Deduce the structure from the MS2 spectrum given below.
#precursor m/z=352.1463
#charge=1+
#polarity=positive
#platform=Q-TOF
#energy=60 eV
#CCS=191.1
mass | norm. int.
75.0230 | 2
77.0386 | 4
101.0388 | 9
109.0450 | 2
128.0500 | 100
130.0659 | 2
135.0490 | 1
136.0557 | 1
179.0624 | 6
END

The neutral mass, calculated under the [M+H]+ assumption, is 352.1463 - 1.0073 = 351.1390 Da.
Mass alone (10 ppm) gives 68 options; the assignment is C20H18FN3O2, error +2.0 ppm, RDBE 13.
MS2 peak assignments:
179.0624 C9H8FN2O+, loss of C11H11NO
128.0500 C9H6N+, loss of C11H13FN2O2
77.0386 C6H5+, loss of C14H14FN3O2; phenyl
The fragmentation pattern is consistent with c1cccc2nc(C(=O)Nc3cc(F)cc(N4CCOCC4)c3)ccc12, formula C20H18FN3O2.
